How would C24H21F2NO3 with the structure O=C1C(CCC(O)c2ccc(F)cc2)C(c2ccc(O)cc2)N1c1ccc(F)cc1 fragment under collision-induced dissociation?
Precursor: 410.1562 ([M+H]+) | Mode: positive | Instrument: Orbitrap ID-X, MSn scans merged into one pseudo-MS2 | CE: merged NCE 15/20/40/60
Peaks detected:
- abundant (above 30% of base peak): 105.0697,133.0645,135.0602
- less abundant (5-30%): 77.0384,79.0541,95.0490,109.0447,115.0540
